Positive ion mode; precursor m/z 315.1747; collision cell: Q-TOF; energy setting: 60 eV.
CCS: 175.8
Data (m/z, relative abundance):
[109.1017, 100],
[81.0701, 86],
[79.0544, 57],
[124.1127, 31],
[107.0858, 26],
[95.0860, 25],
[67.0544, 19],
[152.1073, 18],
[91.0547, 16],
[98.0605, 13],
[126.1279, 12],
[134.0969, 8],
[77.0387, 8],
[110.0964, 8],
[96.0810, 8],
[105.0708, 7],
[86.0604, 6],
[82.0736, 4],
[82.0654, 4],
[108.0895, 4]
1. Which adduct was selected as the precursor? [M+H]+
2. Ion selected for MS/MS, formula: C15H27N2O3S+
3. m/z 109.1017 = C8H13+
4. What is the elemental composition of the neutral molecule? C15H26N2O3S
5. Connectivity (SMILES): CS(=O)(=O)CC1(CNC(=O)N2CCC3(CCCC3)C2)CC1
6. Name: N-{[1-(methanesulfonylmethyl)cyclopropyl]methyl}-2-azaspiro[4.4]nonane-2-carboxamide
